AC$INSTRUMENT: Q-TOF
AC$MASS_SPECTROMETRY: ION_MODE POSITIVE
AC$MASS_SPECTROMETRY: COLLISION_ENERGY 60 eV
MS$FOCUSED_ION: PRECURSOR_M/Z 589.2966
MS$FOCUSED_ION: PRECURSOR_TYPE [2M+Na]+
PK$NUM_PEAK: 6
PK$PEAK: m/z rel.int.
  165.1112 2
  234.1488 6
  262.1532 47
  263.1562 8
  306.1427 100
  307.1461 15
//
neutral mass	283.1532
formula	C13H21N3O4
fragments	306.1427 C13H21N3NaO4+, 262.1532 C12H21N3NaO2+
smiles	CCOCC1CCCCN1C(=O)Cn1nc(C)oc1=O
